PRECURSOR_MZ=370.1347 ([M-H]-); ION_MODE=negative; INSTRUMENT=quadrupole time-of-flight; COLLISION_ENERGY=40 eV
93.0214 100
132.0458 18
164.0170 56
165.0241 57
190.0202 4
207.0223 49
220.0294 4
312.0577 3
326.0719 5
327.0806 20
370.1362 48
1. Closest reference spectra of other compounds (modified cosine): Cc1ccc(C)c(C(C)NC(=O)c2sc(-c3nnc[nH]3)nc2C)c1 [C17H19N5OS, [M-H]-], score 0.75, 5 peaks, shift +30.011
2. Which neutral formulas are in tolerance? C18H21N5O2S (+1.0 ppm), C14H26FNO7S (+1.5 ppm), C10H17F4N9O2 (-5.8 ppm), C20H19F2N3O2 (-6.9 ppm); 81 CHNOPSFCl formulas within 10 ppm
3. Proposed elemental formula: C18H21N5O2S
4. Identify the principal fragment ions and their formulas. 327.0806 C15H13N5O2S-; 165.0241 C6H5N4S-; 132.0458 C8H6NO-
5. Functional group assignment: amide, benzene ring, thiazole
6. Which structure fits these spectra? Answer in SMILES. CCCOc1ccc(CNC(=O)c2sc(-c3nnc[nH]3)nc2C)c(C)c1
